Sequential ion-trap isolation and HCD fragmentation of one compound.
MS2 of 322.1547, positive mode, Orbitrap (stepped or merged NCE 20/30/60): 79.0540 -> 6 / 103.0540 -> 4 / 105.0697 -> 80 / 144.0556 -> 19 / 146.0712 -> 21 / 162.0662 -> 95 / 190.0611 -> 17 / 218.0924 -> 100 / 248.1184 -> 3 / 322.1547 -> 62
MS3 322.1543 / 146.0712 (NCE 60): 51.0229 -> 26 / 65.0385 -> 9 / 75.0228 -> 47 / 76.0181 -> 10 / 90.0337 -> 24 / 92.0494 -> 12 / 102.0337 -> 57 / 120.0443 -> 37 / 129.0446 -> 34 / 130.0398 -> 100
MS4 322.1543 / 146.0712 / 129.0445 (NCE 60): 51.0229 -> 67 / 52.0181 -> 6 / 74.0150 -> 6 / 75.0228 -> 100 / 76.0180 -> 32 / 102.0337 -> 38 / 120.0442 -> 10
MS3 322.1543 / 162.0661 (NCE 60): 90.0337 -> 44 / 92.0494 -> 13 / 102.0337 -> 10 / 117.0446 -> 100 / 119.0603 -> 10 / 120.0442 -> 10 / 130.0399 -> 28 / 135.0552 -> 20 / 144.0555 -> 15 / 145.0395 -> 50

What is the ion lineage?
C19H20N3O2+, minus C11H12O2 gives C8H8N3+, minus H3N gives C8H5N2+
C19H20N3O2+, minus C11H12O gives C8H8N3O+
Which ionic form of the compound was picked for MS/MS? [M+H]+. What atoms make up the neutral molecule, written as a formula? C19H19N3O2. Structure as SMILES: CCOC(=O)c1nc(NC(C)c2ccccc2)c2ccccc2n1.
